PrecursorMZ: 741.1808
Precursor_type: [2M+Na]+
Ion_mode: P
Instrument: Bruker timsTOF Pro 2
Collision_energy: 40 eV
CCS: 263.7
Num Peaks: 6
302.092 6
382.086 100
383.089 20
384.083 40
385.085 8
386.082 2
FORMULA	C16H22ClNO4S
